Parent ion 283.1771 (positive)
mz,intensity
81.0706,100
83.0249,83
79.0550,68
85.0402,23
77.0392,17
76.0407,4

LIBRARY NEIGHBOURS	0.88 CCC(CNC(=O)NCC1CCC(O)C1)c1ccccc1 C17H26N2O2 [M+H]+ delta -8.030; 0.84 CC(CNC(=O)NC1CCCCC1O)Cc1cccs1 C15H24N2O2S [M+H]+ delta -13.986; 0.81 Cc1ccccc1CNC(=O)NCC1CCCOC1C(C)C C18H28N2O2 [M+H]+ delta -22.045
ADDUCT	[M+H]+
FORMULA	C13H22N4O3
PRECURSOR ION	C13H23N4O3+
SMILES	COC1CCCC(NC(=O)N(C)Cc2nc(C)no2)C1
NAME	1-(3-methoxycyclohexyl)-3-methyl-3-[(3-methyl-1,2,4-oxadiazol-5-yl)methyl]urea
INSTRUMENT	Bruker timsTOF Pro 2
COLLISION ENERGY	60 eV
CCS	166.3
